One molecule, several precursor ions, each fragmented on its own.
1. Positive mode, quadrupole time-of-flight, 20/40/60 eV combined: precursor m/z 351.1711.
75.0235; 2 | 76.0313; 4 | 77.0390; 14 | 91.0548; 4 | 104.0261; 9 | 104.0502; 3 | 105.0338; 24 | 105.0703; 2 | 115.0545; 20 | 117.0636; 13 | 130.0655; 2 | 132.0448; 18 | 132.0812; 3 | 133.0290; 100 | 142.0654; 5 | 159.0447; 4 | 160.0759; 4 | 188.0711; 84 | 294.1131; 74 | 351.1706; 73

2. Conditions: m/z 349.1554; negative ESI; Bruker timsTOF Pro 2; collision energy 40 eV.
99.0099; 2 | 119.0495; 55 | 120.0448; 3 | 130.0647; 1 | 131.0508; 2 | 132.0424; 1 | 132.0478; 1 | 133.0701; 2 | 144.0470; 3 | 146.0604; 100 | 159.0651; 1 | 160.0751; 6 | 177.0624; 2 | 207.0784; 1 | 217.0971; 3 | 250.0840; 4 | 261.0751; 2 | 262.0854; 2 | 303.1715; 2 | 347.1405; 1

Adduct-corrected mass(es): 350.1638 from 351.1711 as [M+H]+; 350.1627 from 349.1554 as [M-H]-.
FORMULA	C21H22N2O3
FRAGMENTS	from the [M+H]+ precursor, 294.1131 C18H16NO3+, 188.0711 C11H10NO2+, 133.0290 C8H5O2+, 115.0545 C9H7+, 105.0338 C7H5O+
NAME	N-cyclopropyl-3-(8-methoxy-1,2,3,4-tetrahydroisoquinoline-2-carbonyl)benzamide
SMILES	COc1cccc2c1CN(C(=O)c1cccc(C(=O)NC3CC3)c1)CC2
